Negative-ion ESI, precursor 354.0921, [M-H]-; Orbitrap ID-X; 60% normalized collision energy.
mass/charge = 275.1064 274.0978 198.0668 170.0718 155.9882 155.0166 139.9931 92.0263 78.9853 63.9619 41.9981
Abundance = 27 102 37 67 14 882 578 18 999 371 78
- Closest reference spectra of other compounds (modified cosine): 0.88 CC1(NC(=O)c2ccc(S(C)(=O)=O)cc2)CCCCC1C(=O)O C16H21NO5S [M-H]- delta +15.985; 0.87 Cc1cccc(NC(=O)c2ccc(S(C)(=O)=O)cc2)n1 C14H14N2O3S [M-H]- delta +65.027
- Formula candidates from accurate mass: C18H17N3O3S (+0.9 ppm), C26H13NO (-1.0 ppm), C16H19FNO5P (+2.5 ppm), C10H21N5O5S2 (+2.7 ppm), C13H18ClN7OS (+3.3 ppm); 49 CHNOPSFCl formulas within 5 ppm
- what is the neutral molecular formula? C18H17N3O3S
- Exercise: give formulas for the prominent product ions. 155.0166 C7H7O2S-, 78.9853 CH3O2S-, 63.9619 O2S-
- Identify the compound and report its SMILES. Cn1ccnc1-c1cccc(NC(=O)c2ccc(S(C)(=O)=O)cc2)c1
